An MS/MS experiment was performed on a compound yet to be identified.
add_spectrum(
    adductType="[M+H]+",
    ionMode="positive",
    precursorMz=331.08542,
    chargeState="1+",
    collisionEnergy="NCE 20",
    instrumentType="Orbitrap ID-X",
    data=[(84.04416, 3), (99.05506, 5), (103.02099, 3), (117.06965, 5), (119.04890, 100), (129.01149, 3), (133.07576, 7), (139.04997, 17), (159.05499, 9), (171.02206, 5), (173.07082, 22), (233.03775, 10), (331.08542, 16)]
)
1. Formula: C15H14N4O3S
2. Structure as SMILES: Cc1cc(NC(=O)CSc2nnc(-c3ccccc3C)o2)no1
